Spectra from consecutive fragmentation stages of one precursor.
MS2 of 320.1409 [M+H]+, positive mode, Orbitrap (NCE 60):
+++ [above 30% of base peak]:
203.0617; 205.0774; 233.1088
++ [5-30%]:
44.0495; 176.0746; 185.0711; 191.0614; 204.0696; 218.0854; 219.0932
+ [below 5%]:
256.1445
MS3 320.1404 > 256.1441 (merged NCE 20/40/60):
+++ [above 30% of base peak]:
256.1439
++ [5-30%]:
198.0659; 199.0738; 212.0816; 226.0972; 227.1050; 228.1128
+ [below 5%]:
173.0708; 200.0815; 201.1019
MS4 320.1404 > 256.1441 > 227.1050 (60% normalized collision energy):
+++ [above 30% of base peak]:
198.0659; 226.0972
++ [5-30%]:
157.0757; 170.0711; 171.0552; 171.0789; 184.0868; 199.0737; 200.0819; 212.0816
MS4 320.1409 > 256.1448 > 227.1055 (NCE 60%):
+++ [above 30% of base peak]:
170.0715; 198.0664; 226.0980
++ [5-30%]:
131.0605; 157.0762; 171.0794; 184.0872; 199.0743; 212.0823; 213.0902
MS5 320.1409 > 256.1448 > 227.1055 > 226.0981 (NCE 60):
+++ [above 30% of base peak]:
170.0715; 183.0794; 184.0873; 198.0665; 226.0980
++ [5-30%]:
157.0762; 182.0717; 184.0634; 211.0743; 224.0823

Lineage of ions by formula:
C16H19FN3O3+ -(CHFO2)-> C15H18N3O+ -(C2H5)-> C13H13N3O+ -(H)-> C13H12N3O+
Formula	C16H18FN3O3
Smiles	CCn1cc(C(=O)O)c(=O)c2cc(F)c(N3CCNCC3)cc21
Name	norfloxacin
